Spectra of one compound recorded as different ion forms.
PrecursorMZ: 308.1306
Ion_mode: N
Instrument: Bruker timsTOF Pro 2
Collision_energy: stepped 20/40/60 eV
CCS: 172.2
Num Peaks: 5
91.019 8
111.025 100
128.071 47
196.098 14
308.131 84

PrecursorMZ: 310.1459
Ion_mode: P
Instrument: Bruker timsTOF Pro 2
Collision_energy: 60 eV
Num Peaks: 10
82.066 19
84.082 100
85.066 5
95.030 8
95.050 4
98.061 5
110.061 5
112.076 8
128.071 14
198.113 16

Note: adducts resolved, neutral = 309.1379 from 308.1306 as [M-H]-; 309.1386 from 310.1459 as [M+H]+.
Molecular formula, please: C16H20FNO4
Main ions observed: from the [M+H]+ precursor, 128.071 C6H10NO2+, 112.076 C6H10NO+, 95.030 C6H4F+, 84.082 C5H10N+, 82.066 C5H8N+
Structure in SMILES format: CC1(C(=O)O)CCN(C(=O)CCCOc2ccc(F)cc2)C1
